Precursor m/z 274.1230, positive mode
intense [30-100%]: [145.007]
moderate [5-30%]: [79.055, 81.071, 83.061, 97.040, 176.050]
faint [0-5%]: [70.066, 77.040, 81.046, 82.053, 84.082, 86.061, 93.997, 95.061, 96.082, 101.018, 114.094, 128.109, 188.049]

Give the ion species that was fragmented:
[M+H]+
What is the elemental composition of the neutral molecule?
C11H19N3O3S
Elemental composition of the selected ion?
C11H20N3O3S+
Which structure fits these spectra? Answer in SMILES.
CN(CC1CCCOC1)S(=O)(=O)c1ccnn1C
Identify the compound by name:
N,1-dimethyl-N-[(oxan-3-yl)methyl]-1H-pyrazole-5-sulfonamide
MS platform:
Bruker timsTOF Pro 2
Which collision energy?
40 eV
